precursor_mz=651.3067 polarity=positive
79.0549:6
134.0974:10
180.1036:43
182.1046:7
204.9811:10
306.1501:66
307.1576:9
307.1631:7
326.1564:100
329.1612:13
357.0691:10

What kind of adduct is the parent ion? [2M+H]+. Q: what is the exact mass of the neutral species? 325.1489. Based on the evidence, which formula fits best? C17H21F2NO3. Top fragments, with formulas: 326.1564 C17H22F2NO3+; 306.1501 C17H21FNO3+. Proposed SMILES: O=C(O)CN(CCc1ccccc1)C(=O)C1CCC(F)(F)CC1. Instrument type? Bruker timsTOF Pro 2. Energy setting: 20/40/60 eV combined. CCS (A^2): 232.6.
